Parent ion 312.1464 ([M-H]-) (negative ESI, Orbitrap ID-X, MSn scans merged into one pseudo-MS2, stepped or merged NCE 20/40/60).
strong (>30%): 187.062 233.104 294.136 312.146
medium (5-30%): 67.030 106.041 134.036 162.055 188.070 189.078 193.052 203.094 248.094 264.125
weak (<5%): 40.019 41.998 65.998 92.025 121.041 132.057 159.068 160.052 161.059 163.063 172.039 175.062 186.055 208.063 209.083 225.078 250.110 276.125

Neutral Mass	313.1539
Formula	C16H19N5O2
Fragments	294.136 C16H16N5O-; 233.104 C11H13N4O2-; 203.094 C10H11N4O-; 189.078 C9H9N4O-; 187.062 C9H7N4O-
Smiles	Cc1nc(N2CCOCC2)nc(C)c1NC(=O)c1ccncc1
